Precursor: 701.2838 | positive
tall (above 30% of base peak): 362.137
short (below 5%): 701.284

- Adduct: [2M+Na]+
- Empirical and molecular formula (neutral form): C20H21NO4
- Peak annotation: 362.137 C20H21NNaO4+
- Calc. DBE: 11
- Instrument: Bruker timsTOF Pro 2
- Collision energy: 20 eV
- Collision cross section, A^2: 262.0
